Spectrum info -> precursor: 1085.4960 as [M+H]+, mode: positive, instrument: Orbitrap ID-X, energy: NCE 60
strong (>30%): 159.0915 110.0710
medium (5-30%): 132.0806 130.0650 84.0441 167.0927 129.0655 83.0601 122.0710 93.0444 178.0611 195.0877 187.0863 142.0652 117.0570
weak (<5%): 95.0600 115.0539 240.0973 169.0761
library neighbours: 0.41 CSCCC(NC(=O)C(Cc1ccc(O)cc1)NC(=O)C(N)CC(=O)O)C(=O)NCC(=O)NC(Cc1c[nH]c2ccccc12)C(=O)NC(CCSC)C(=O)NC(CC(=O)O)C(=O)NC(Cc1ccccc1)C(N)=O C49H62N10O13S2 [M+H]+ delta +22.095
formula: C51H68N14O11S
class: Organic acids and derivatives > Carboxylic acids and derivatives
np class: Amino acids and Peptides; Oligopeptides
smiles: C(=O)(NC(CCC(N)=O)C(=O)NC(Cc1c[nH]c2ccccc12)C(=O)NC(C)C(=O)NC(C(=O)NCC(=O)NC(Cc1cnc[nH]1)C(=O)NC(Cc1ccccc1)C(=O)NC(CCSC)C(N)=O)C(C)C)C1CCC(=O)N1
name: litorin
reported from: Litoria aurea
